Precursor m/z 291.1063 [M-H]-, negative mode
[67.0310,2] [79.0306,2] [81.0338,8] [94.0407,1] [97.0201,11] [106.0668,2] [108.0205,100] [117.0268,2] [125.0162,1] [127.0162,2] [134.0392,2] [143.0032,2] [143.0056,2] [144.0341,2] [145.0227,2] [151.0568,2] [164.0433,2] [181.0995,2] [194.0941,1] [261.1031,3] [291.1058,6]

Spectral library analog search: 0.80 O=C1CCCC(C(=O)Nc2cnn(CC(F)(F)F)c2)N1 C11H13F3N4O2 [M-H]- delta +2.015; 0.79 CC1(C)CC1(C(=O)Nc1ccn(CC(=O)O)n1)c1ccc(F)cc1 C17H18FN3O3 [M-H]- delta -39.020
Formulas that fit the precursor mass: C16H20O3S (+0.9 ppm), C14H22F2S2 (+1.6 ppm), C11H15F3N4O2 (-3.9 ppm), C8H19ClF2N4O3 (+7.5 ppm); 32 CHNOPSFCl formulas within 10 ppm
Formula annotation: C11H15F3N4O2
Formula, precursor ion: C11H14F3N4O2-
Can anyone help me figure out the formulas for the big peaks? 108.0205 C4H2N3O-; 81.0338 C5H5O-
Name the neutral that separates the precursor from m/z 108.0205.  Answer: C7H12F3NO
Annotation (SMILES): CC1OCCNC1C(=O)Nc1cnn(CC(F)(F)F)c1
MS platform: Bruker timsTOF Pro 2
Energy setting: 40 eV
Collision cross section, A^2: 165.5
